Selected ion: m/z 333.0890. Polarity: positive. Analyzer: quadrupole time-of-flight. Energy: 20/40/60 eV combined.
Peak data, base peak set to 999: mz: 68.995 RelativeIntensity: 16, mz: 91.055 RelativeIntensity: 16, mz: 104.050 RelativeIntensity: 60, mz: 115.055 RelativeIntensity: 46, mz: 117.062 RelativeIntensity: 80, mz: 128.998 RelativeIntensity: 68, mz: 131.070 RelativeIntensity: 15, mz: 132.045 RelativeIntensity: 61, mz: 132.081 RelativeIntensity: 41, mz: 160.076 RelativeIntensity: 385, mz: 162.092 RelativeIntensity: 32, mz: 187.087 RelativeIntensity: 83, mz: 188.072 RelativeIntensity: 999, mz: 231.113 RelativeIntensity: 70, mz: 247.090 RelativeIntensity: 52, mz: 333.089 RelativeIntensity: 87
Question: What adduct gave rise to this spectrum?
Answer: [M+H]+
Question: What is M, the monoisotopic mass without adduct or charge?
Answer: 332.0806
Question: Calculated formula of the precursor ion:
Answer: C14H16F3N2O2S+
Question: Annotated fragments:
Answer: 247.090 C13H15N2OS+, 231.113 C13H15N2O2+, 187.087 C11H11N2O+, 160.076 C10H10NO+, 128.998 C3H4F3S+
Question: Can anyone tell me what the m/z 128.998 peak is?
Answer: C3H4F3S+
Question: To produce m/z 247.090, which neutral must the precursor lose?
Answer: CHF3O
Question: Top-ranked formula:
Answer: C14H15F3N2O2S
Question: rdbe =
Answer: 7
Question: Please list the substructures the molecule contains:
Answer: amide, lactam, thioether, benzene ring, trifluoromethyl
Question: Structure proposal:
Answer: O=C(NCCSC(F)(F)F)c1cccc(N2CCCC2=O)c1
